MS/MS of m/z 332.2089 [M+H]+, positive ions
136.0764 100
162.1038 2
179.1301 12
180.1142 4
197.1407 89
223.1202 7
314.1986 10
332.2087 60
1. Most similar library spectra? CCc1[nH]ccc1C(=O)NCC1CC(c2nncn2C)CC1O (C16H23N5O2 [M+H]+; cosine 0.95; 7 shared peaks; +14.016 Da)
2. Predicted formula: C17H25N5O2
3. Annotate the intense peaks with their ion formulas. 314.1986 C17H24N5O+, 223.1202 C10H15N4O2+, 197.1407 C9H17N4O+, 179.1301 C9H15N4+, 136.0764 C8H10NO+
4. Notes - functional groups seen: amide; alcohol
5. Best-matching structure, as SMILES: O=C(NCC1CC(c2nncn2C)CC1O)c1cc[nH]c1C(C)C
6. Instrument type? Bruker timsTOF Pro 2
7. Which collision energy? 20 eV
8. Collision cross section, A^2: 181.3
